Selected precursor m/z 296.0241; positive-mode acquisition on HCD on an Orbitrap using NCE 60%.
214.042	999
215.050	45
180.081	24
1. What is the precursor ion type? [M+H]+
2. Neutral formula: C14H11Cl2NO2
3. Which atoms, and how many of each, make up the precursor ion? C14H12Cl2NO2+
4. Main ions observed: 215.050 C13H10ClN+; 214.042 C13H9ClN+
5. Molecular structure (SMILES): O=C(O)Cc1ccccc1Nc1c(Cl)cccc1Cl
6. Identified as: diclofenac
